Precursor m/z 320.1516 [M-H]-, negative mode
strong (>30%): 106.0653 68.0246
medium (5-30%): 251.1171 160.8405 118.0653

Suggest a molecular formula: C18H19N5O
Structure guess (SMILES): Cc1cccc(NC(=O)NC(Cn2nccn2)c2ccccc2)c1
Instrument: Orbitrap ID-X
CE: NCE 15
